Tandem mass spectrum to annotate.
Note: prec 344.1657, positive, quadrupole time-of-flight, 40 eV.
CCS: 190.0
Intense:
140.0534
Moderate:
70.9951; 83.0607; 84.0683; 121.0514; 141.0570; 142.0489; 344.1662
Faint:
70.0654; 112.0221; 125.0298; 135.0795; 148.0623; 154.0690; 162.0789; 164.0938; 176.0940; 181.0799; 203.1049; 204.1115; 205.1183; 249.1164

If [M+H]+ is correct, the neutral compound is 344.1657 - 1.0073 = 343.1584 Da.
My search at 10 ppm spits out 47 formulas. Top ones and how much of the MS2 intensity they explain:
C16H21N7S +1.5 ppm, 85%
C13H22FN7OS -1.8 ppm, 87%
C15H26ClN5S -3.8 ppm, 84%
C16H21N7S or C13H22FN7OS? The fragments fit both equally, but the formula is C16H21N7S (+1.5 ppm, RDBE 10).
Annotated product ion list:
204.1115 C9H12N6+, loss of C7H10NS
203.1049 C9H11N6+, loss of C7H11NS
181.0799 C9H13N2S+, loss of C7H9N5
162.0789 C7H8N5+, loss of C9H14N2S
140.0534 C7H10NS+, loss of C9H12N6
125.0298 C6H7NS+, loss of C10H15N6
121.0514 C5H5N4+, loss of C11H17N3S
84.0683 C4H8N2+, loss of C12H14N5S
83.0607 C4H7N2+, loss of C12H15N5S
Which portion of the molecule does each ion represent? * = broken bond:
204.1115 *N1CCN(c2ccc3nncn3n2)CC1
203.1049 *N1CCN(c2ccc3nncn3n2)CC1
140.0534 *Cc1csc(CCC)n1
125.0298 *c1csc(CCC)n1
Formula C16H21N7S - structure CCCc1nc(CN2CCN(c3ccc4nncn4n3)CC2)cs1.
